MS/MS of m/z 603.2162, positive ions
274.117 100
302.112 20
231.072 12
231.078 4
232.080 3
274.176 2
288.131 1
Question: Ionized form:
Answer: [2M+H]+
Question: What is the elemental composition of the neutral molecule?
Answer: C13H14F3N3O2
Question: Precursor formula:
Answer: C26H29F6N6O4+
Question: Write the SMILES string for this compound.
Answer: CC1C(=O)NCCCN1C(=O)c1cccc(C(F)(F)F)n1
Question: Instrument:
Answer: Bruker timsTOF Pro 2
Question: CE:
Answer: 40 eV
Question: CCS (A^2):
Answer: 223.8
